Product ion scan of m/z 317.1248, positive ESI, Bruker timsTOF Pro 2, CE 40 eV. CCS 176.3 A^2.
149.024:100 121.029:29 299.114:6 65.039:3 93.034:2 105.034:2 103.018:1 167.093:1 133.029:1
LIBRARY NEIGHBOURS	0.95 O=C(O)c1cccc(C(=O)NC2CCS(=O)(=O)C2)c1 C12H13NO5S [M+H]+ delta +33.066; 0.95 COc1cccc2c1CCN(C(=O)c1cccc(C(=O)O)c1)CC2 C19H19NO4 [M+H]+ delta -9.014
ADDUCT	[M+H]+
NEUTRAL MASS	316.1172
CANDIDATE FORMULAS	C15H16N4O4 (+1.2 ppm), C12H20ClF3N2O2 (+3.1 ppm), C18H15F3N2 (-3.8 ppm), C14H19F2N2O2P (+7.3 ppm); 50 CHNOPSFCl formulas within 10 ppm
FORMULA	C15H16N4O4
NEUTRAL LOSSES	H2O (water) to 299.114
SMILES	O=C(O)c1ccc(C(=O)N2CCCC(c3nc(=O)[nH][nH]3)C2)cc1
NAME	4-[3-(5-oxo-2,5-dihydro-1H-1,2,4-triazol-3-yl)piperidine-1-carbonyl]benzoic acid
